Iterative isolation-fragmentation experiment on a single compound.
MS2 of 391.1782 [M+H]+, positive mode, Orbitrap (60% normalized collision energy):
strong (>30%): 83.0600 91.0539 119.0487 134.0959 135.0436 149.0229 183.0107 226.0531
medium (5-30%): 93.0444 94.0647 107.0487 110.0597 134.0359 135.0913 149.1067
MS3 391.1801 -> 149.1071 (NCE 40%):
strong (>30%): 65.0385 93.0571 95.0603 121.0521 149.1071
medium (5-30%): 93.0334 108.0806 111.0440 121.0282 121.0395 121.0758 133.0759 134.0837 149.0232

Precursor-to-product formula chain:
C19H27N4O3S+ -(C10H14N2O3S)-> C9H13N2+
{"formula": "C19H26N4O3S", "smiles": "CCNS(=O)(=O)c1ccc(C)c(C(=O)N2CCCCC2c2ccnn2C)c1"}
